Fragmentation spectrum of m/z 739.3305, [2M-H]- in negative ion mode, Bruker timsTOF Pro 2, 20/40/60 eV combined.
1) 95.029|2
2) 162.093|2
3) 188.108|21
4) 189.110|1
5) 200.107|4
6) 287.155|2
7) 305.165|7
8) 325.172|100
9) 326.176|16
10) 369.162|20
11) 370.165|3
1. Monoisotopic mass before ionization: 370.1693
2. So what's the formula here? C21H23FN2O3
3. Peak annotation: 369.162 C21H22FN2O3-, 325.172 C20H22FN2O-, 305.165 C20H21N2O-, 200.107 C13H14NO-, 188.108 C12H14NO-
4. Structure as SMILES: O=C(NC(C(=O)O)c1ccccc1)C1CCCN(Cc2cccc(F)c2)C1
